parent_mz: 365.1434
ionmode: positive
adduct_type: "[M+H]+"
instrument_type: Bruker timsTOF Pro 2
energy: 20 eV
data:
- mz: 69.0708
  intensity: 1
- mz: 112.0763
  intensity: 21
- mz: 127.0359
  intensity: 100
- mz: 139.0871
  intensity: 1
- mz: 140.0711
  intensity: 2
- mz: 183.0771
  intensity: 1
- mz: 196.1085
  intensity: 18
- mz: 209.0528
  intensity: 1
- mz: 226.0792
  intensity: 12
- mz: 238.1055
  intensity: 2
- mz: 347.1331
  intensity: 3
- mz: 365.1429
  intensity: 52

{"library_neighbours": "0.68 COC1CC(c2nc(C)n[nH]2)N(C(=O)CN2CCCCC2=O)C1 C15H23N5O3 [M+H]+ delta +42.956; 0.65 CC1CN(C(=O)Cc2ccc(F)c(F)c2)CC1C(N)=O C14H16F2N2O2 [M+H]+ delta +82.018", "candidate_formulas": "C17H18F2N4O3 (+3.9 ppm), C11H20N6O8 (+5.1 ppm), C14H22ClF5N2O (+5.6 ppm), C10H26Cl2N6O4 (-8.6 ppm), C9H26ClFN8S2 (-9.1 ppm); 100 CHNOPSFCl formulas within 10 ppm", "formula": "C17H18F2N4O3", "fragments": "347.1331 C17H17F2N4O2+, 226.0792 C10H10F2N3O+, 196.1085 C9H14N3O2+, 127.0359 C7H5F2+, 112.0763 C6H10NO+", "smiles": "c1c(CNC(=O)Cc2noc(C3(CC)CCNC3=O)n2)ccc(F)c1F"}
